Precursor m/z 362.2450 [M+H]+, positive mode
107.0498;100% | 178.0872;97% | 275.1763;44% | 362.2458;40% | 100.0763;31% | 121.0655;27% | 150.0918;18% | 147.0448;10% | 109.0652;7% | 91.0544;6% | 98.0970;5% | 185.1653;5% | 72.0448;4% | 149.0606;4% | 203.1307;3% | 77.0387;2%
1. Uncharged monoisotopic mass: 361.2365
2. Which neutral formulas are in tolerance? C13H31N9OS (+1.4 ppm), C20H31N3O3 (+3.3 ppm), C10H29F2N9O3 (+4.4 ppm); 20 CHNOPSFCl formulas within 10 ppm
3. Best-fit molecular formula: C20H31N3O3
4. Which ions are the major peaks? 275.1763 C16H23N2O2+, 178.0872 C10H12NO2+, 121.0655 C8H9O+, 107.0498 C7H7O+, 100.0763 C5H10NO+
5. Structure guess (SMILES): CNC(=O)COc1ccccc1CN1CCCC(CN2CCOCC2)C1
6. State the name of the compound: N-methyl-2-(2-{[(3S)-3-[(morpholin-4-yl)methyl]piperidin-1-yl]methyl}phenoxy)acetamide
7. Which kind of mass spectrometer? Bruker timsTOF Pro 2
8. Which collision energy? 40 eV
9. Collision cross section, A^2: 185.6
